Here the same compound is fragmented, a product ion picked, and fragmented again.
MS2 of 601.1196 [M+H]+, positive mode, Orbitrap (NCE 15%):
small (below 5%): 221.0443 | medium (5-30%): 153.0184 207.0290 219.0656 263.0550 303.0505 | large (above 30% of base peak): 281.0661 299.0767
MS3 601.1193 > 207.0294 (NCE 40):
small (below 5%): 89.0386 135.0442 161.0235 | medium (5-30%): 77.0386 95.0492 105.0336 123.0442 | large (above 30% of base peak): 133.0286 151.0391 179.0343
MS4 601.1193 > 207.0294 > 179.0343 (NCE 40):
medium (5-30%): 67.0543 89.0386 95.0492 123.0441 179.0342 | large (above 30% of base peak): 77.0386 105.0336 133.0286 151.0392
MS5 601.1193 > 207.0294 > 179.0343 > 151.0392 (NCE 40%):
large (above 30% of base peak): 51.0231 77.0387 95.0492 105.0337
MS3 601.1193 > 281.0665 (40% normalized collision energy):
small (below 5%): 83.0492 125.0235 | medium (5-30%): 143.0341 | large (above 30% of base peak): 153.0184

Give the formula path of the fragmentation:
C28H25O15+ -(C18H18O10)-> C10H7O5+ -(CO)-> C9H7O4+ -(CO)-> C8H7O3+
C28H25O15+ -(C15H12O8)-> C13H13O7+
Molecular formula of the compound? C28H24O15
Into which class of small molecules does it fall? Flavonoids / Flavonoid glycosides
Annotation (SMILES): CC1OC(Oc2c(-c3ccc(O)c(O)c3)oc3cc(O)cc(O)c3c2=O)C(OC(=O)c2cc(O)c(O)c(O)c2)C(O)C1O
What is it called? 2''-O-Galloylquercitrin
